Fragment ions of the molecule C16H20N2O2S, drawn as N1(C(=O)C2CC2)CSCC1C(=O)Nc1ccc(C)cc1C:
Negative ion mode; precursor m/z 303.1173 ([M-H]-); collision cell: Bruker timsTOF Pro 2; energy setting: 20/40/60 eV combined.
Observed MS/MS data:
**> 30 %** 110.0613	206.0648	303.1179
**5–30 %** 83.0507	84.9761	120.0816	124.0404	128.0171	188.1084
**≤ 5 %** 101.0060	208.0612
CCS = 175.0
